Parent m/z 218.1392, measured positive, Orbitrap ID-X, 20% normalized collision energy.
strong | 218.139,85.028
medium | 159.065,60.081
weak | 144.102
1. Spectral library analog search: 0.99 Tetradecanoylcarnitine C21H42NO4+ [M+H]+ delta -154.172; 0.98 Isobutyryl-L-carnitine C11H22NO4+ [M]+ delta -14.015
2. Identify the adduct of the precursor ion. [M]+
3. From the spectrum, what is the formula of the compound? C10H20NO4+
4. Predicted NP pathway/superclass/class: Fatty acids; Fatty esters
5. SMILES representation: CCC(=O)OC(CC(=O)O)C[N+](C)(C)C
6. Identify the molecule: Propionyl-L-Carnitine
